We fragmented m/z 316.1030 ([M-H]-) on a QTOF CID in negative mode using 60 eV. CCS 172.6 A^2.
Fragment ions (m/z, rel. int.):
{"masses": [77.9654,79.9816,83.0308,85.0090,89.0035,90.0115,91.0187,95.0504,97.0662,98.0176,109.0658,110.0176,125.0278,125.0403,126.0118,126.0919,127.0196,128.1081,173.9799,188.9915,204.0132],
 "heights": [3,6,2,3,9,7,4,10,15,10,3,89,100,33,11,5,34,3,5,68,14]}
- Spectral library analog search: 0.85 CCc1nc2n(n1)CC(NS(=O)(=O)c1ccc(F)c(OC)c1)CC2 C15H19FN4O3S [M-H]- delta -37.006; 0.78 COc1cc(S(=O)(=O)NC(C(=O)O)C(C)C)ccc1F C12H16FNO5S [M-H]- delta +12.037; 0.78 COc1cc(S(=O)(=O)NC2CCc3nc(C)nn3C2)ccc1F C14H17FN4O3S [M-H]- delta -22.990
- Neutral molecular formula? C14H20FNO4S
- Rings/DBs: 5
- Key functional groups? alcohol, methoxy, sulfonamide, benzene ring, aryl fluoride
- Structure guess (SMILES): O=S(=O)(NCC1CCCCC1O)c1ccc(F)c(OC)c1
- What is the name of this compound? 4-fluoro-N-{[(1S,2R)-2-hydroxycyclohexyl]methyl}-3-methoxybenzene-1-sulfonamide
